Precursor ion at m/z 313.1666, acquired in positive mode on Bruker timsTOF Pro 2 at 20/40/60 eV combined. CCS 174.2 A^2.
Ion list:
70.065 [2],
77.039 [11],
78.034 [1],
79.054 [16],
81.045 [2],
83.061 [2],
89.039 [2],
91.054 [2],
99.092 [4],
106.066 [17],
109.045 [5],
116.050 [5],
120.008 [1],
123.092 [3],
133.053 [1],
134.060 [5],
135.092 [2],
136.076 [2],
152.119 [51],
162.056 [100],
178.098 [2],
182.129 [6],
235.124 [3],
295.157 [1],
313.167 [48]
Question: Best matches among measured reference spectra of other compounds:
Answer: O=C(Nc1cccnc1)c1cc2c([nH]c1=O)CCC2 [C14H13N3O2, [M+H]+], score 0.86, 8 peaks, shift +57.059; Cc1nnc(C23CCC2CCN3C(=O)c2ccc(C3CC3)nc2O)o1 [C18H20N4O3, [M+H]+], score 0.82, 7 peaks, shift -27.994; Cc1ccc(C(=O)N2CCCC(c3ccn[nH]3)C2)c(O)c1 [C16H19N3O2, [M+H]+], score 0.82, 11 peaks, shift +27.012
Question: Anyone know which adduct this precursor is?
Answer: [M+H]+
Question: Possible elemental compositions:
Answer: C17H20N4O2 (+2.2 ppm), C12H21ClN8 (+5.0 ppm), C11H22F2N4O4 (-5.1 ppm); 31 CHNOPSFCl formulas within 10 ppm
Question: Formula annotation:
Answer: C17H20N4O2
Question: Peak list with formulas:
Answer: 162.056 C9H8NO2+, 152.119 C8H14N3+, 134.060 C8H8NO+, 116.050 C8H6N+, 106.066 C7H8N+
Question: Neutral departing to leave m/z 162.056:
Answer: C8H13N3
Question: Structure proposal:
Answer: O=C(c1ccc(C2CC2)nc1O)N1CCCC(c2ccn[nH]2)C1
